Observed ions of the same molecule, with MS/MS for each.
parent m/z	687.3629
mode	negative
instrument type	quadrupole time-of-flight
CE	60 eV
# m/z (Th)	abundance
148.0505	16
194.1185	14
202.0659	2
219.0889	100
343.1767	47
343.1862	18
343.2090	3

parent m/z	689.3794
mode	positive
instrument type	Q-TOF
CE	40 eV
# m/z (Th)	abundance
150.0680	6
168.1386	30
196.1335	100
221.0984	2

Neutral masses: 344.1851 from 687.3629 as [2M-H]-, 344.1861 from 689.3794 as [2M+H]+.
Question: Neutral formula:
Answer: C18H24N4O3
Question: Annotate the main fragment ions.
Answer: from the [2M+H]+ precursor, 196.1335 C11H18NO2+, 168.1386 C10H18NO+, 150.0680 C7H8N3O+
Question: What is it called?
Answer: 2-(2-cyclohexylacetamido)-N-(2-oxo-2,3-dihydro-1H-1,3-benzodiazol-5-yl)propanamide
Question: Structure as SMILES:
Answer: CC(NC(=O)CC1CCCCC1)C(=O)Nc1ccc2[nH]c(=O)[nH]c2c1
